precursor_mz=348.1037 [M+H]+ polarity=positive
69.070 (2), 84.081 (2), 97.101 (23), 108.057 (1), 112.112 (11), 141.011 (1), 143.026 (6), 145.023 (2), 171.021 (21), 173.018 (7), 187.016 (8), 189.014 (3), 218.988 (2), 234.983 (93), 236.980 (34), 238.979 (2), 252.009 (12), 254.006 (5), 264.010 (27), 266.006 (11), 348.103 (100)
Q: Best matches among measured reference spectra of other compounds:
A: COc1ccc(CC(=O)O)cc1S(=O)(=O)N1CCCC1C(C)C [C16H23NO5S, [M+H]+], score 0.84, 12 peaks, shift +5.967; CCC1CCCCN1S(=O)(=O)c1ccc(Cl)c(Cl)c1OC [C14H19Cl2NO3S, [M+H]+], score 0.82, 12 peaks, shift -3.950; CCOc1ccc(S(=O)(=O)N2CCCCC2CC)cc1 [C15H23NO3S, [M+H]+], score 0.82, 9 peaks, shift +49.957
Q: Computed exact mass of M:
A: 347.0958
Q: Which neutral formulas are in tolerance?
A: C15H22ClNO4S (+1.8 ppm), C13H15F6NO3 (+2.3 ppm), C10H23Cl2N5O2S (+4.2 ppm), C15H15FN5O2P (+4.9 ppm), C16H20F3NS2 (-7.2 ppm); 85 CHNOPSFCl formulas within 10 ppm
Q: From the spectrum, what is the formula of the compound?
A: C15H22ClNO4S
Q: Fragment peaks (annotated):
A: 264.010 C9H11ClNO4S+, 252.009 C8H11ClNO4S+, 234.983 C8H8ClO4S+, 171.021 C8H8ClO2+, 97.101 C7H13+
Q: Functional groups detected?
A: methoxy; sulfonamide; benzene ring; piperidine; aryl chloride
Q: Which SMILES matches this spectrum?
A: CCC1CCCCN1S(=O)(=O)c1cc(OC)c(Cl)cc1OC
Q: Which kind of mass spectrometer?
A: Bruker timsTOF Pro 2
Q: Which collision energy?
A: 20 eV
Q: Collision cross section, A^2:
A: 173.7
